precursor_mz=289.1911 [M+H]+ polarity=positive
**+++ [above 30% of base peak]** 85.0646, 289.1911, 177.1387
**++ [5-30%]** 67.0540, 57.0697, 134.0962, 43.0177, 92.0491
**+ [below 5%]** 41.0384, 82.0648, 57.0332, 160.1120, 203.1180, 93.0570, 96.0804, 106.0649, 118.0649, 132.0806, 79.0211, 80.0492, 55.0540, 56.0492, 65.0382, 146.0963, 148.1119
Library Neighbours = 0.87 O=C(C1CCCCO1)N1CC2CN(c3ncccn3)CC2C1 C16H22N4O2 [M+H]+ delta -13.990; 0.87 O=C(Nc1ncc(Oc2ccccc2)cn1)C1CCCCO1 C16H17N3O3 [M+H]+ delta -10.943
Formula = C17H24N2O2
Precursor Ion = C17H25N2O2+
Smiles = O=C(C1CCCCO1)N1CCC(Cc2cccnc2)CC1
Instrument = Orbitrap ID-X
Collision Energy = merged NCE 20/30/60
